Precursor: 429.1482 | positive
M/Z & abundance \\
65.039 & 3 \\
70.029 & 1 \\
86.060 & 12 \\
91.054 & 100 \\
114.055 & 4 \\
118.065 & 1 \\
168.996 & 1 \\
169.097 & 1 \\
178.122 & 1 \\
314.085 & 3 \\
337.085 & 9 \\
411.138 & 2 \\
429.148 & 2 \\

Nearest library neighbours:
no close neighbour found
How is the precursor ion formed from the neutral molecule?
[M+H]+
From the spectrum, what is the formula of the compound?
C22H24N2O5S
Telltale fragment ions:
91.054 = benzyl/tropylium
Structure, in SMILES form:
C(OC1=C(C(=O)N2CCOCC2)N(CC)S(=O)(=O)c2ccccc21)c1ccccc1
Which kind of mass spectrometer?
Orbitrap ID-X
Energy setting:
merged NCE 15/20/60
